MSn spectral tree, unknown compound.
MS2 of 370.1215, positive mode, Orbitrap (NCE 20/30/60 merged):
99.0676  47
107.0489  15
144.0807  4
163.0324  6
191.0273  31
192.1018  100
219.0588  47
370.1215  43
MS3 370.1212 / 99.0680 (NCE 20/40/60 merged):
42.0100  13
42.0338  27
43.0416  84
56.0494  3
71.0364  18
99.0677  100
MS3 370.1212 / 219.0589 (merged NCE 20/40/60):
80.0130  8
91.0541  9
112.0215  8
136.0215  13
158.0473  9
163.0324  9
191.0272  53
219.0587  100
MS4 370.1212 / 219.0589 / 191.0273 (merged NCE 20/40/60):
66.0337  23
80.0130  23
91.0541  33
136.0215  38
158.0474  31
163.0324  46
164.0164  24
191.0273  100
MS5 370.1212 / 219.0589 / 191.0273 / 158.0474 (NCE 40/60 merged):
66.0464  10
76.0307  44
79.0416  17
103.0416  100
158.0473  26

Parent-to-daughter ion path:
C19H20N3O3S+, minus C14H11N2O2S gives C5H9NO+
C19H20N3O3S+, minus C8H9NO2 gives C11H11N2OS+, minus C2H4 gives C9H7N2OS+, minus HS gives C9H6N2O+
adduct: [M+H]+
formula: C19H19N3O3S
smiles: c1cc(=O)n(CCCNC(=O)COc2ccccc2)nc1-c1cccs1
